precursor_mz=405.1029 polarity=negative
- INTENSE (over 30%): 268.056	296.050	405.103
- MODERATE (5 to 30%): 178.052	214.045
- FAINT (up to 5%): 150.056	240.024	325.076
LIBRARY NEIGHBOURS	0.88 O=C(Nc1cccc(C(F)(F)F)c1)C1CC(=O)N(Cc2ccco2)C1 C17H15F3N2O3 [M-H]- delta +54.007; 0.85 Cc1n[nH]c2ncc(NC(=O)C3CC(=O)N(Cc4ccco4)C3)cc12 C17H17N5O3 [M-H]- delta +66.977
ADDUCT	[M-H]-
FORMULA	C21H18N4O3S
FRAGMENTS	296.050 C15H10N3O2S-; 268.056 C14H10N3OS-; 214.045 C11H8N3S-; 178.052 C9H8NO3-
RDBE	15
SMILES	O=C(Nc1ccc(-c2cn3ccsc3n2)cc1)C1CC(=O)N(Cc2ccco2)C1
NAME	1-[(furan-2-yl)methyl]-N-(4-{imidazo[2,1-b][1,3]thiazol-6-yl}phenyl)-5-oxopyrrolidine-3-carboxamide
INSTRUMENT	Bruker timsTOF Pro 2
COLLISION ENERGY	20/40/60 eV combined
CCS	210.9
